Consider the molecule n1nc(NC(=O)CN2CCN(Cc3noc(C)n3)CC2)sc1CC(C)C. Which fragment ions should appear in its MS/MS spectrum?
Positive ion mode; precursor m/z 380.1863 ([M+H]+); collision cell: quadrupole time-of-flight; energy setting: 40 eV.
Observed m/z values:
m/e,I
111.093,100
195.125,66
98.085,53
153.114,16
177.115,9
83.063,6
158.075,5
82.066,5
152.083,4
97.077,3
96.069,2
110.072,2
Ion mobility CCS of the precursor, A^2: 201.2
